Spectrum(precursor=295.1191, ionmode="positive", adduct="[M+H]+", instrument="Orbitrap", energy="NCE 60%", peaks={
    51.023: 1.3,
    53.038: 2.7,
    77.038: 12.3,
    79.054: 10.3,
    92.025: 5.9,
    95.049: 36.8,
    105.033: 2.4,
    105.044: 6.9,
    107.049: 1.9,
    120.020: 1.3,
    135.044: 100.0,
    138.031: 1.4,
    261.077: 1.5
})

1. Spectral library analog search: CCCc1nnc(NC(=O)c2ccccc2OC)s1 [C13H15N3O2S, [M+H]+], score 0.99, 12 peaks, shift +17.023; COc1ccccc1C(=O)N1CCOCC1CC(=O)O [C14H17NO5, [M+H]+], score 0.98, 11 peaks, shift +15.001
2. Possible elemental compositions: C16H14N4O2 (+0.5 ppm), C9H19F4N2O2P (-0.7 ppm), C12H19FO7 (+1.2 ppm), C8H18N6O4S (+2.7 ppm); 16 CHNOPSFCl formulas within 5 ppm
3. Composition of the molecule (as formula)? C16H14N4O2
4. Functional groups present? amide, methoxy, benzene ring, pyridine, pyrazole
5. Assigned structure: n1cc(NC(=O)c2ccccc2OC)c(-c2ccccn2)[nH]1
